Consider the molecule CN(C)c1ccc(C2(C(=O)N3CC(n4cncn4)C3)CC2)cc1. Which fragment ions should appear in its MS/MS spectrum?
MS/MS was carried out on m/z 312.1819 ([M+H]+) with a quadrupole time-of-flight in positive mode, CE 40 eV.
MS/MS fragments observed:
91.0549 (0.02)(C7H7+) 117.0641 (0.05) 118.0660 (0.09)(C8H8N+) 130.0660 (0.07)(C9H8N+) 131.0742 (0.09)(C9H9N+) 132.0815 (0.13)(C9H10N+) 144.0816 (0.21)(C10H10N+) 145.0893 (0.32)(C10H11N+) 158.0972 (0.07)(C11H12N+) 159.1042 (0.04)(C11H13N+) 160.1130 (1.00)(C11H14N+)
